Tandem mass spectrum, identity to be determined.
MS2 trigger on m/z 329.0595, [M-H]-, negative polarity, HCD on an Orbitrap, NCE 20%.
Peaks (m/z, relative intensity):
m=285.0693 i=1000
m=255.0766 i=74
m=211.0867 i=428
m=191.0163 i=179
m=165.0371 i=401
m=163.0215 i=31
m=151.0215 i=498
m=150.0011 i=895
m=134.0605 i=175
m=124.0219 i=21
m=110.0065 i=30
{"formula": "C16H14N2O4S", "smiles": "CC(=O)c1ccc(NC(=O)CSc2ncccc2C(=O)O)cc1", "name": "2-{[2-(4-acetylanilino)-2-oxoethyl]sulfanyl}nicotinic acid"}
